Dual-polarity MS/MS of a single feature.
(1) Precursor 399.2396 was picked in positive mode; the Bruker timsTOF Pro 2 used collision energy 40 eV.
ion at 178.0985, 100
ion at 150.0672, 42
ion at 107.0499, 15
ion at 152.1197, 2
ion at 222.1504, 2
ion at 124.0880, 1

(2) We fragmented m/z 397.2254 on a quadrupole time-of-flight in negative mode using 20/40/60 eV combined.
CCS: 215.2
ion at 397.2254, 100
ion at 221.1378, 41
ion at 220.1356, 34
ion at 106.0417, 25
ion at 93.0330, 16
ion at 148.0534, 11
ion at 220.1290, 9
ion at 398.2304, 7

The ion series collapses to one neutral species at 398.2323 from 399.2396 as [M+H]+, 398.2327 from 397.2254 as [M-H]-.
- What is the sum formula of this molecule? C22H30N4O3
- Fragmentation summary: from the [M-H]- precursor, 220.1356 C13H18NO2-, 148.0534 C7H6N3O-, 106.0417 C5H4N3-, 93.0330 C6H5O-
- Can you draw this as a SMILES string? Cn1nc(C2CCC2)cc1NC(=O)N(Cc1cccc(O)c1)C1CCC(O)CC1
